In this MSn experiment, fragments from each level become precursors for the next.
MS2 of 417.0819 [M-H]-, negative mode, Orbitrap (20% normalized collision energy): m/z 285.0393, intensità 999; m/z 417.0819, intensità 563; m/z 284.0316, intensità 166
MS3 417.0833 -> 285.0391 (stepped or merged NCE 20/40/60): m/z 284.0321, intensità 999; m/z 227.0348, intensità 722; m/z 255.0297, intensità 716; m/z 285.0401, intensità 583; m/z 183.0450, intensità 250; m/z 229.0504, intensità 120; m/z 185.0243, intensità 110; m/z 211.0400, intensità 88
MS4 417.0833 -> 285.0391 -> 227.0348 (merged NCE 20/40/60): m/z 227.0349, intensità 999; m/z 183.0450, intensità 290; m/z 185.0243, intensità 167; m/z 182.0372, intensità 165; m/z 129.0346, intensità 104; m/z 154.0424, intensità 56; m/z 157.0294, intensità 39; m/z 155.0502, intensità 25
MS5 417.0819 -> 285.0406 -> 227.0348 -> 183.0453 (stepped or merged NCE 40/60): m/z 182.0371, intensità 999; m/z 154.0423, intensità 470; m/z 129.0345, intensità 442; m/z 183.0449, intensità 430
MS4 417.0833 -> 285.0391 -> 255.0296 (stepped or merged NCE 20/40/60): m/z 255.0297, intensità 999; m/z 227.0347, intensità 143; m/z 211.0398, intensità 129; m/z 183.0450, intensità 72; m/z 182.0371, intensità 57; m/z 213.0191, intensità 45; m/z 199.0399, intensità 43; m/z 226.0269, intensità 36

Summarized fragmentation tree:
C20H17O10- -(C5H8O4)-> C15H9O6- -(C2H2O2)-> C13H7O4- -(CO2)-> C12H7O2-
C20H17O10- -(C5H8O4)-> C15H9O6- -(CH2O)-> C14H7O5-
Q: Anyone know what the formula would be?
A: C20H18O10
Q: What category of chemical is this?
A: Flavonoids / Flavonoid glycosides
Q: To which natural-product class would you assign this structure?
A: Shikimates and Phenylpropanoids; Flavonoids
Q: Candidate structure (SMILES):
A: O=c1c(OC2OC(CO)C(O)C2O)c(-c2ccc(O)cc2)oc2cc(O)cc(O)c12
Q: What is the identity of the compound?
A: Juglanin
Q: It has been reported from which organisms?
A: Rosa gallica, Polygonum aviculare and others
